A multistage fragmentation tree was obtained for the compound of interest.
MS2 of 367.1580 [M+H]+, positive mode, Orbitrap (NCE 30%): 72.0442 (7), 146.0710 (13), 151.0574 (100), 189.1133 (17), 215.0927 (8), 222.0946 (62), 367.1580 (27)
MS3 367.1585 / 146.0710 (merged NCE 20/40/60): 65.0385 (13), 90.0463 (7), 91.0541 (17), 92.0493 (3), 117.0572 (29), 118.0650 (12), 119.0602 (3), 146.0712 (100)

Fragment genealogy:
C20H23N4OS+, minus C12H15NOS gives C8H8N3+
Predicted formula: C20H22N4OS. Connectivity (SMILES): O=C(NCCn1cc(-c2cccnc2)cn1)C1(c2cccs2)CCCC1.
